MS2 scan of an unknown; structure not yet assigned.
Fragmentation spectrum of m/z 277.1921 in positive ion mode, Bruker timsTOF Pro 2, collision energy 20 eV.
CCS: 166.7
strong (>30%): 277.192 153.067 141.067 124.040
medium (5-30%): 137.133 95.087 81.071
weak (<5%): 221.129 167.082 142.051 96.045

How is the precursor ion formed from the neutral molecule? [M+H]+. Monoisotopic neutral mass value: 276.1838. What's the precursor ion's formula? C16H25N2O2+. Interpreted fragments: 153.067 C7H9N2O2+; 141.067 C6H9N2O2+; 124.040 C6H6NO2+. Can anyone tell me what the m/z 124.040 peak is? C6H6NO2+. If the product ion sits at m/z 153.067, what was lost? C9H16. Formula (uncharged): C16H24N2O2. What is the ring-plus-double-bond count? 6. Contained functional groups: amide. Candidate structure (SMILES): CCc1nc(C(=O)N2CC3(CCCC3)C2C(C)C)co1.
